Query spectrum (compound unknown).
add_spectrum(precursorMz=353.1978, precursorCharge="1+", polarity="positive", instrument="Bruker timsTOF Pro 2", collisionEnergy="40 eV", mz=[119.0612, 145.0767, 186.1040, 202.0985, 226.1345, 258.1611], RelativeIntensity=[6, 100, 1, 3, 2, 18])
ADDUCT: [M+H]+
FORMULA: C20H24N4O2
RDBE: 11
SMILES: COC1CC(COc2cccnc2)N(Cc2cn3cc(C)ccc3n2)C1
